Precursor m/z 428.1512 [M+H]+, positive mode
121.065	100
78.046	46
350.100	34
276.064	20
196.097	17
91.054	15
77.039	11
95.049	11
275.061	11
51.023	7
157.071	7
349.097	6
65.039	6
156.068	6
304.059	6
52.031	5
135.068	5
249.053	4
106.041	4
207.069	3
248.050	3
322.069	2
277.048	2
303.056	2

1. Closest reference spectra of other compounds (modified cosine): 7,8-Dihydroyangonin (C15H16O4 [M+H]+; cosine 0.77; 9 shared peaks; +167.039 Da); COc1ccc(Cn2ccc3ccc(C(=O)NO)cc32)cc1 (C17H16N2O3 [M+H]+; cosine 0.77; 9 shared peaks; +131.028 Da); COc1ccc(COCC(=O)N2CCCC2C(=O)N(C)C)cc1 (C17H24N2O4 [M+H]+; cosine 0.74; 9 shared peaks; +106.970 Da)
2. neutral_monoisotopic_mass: 427.1453
3. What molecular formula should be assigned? C23H25NO5S
4. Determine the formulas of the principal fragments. 196.097 C10H14NO3+, 121.065 C8H9O+, 91.054 C7H7+, 78.046 C6H6+, 77.039 C6H5+
5. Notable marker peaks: 121.065 = methoxybenzyl; 91.054 = benzyl/tropylium; 77.039 = phenyl
6. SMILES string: COc1ccc(CN(C(=O)Cc2cccs2)c2cc(OC)c(OC)c(OC)c2)cc1
7. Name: VII-31
8. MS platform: Orbitrap ID-X, MSn scans merged into one pseudo-MS2
9. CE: stepped or merged NCE 15/20/40/60
